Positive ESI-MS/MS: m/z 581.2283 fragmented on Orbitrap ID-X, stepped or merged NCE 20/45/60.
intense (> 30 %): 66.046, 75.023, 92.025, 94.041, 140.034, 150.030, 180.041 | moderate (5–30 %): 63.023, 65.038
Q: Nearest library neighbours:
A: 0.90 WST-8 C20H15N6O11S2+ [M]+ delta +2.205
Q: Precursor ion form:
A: [M+Na]+
Q: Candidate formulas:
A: C30H31FN6O4 (0.0 ppm), C30H39FN2O3S2 (+0.8 ppm), C29H38N2O7S (-1.6 ppm), C19H42ClF3N6O3S2 (-1.7 ppm); 231 CHNOPSFCl formulas within 5 ppm
Q: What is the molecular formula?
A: C30H31FN6O4
Q: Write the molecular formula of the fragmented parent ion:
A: C30H31FN6NaO4+
Q: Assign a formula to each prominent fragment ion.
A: 75.023 C6H3+
Q: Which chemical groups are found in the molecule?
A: amide, methoxy, benzene ring, pyrazole, aryl fluoride
Q: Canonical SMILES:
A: COc1c(C)cc(NC(=O)c2nn(Cc3ccc(F)cc3)c3c2CN(C(=O)c2ccc[nH]2)CC3(C)C(N)=O)cc1C
